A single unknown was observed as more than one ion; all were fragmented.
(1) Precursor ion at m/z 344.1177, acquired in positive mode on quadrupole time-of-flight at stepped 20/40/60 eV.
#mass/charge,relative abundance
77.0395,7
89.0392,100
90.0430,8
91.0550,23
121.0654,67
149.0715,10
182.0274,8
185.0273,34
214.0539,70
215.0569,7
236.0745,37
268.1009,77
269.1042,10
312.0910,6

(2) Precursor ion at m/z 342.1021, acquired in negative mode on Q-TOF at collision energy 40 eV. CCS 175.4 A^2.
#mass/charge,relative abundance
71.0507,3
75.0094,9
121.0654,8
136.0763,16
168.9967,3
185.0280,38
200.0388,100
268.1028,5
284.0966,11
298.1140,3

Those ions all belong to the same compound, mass 343.1104 from 344.1177 as [M+H]+, 343.1094 from 342.1021 as [M-H]-.
1. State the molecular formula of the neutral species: C15H21NO6S
2. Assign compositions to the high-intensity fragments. from the [M+H]+ precursor, 268.1009 C13H18NO3S+; 236.0745 C12H14NO2S+; 214.0539 C9H12NO3S+; 121.0654 C8H9O+; 89.0392 C7H5+
3. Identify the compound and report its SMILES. COCc1cccc(S(=O)(=O)N2CCC(OCC(=O)O)CC2)c1
